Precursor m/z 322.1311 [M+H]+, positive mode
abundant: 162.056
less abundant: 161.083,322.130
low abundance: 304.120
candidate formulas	C11H20ClF4N3O (+2.2 ppm), C10H20F4N3O2P (+2.8 ppm), C17H15N5O2 (+3.9 ppm), C12H16ClN9 (+6.6 ppm); 44 CHNOPSFCl formulas within 10 ppm
formula	C17H15N5O2
fragments	304.120 C17H14N5O+, 162.056 C9H8NO2+, 161.083 C8H9N4+
neutral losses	H2O (water) to 304.120
smiles	O=C(Nc1ccc(-c2nnc[nH]2)cc1)c1cc2c([nH]c1=O)CCC2
instrument	Bruker timsTOF Pro 2
collision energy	20 eV
ccs	184.8
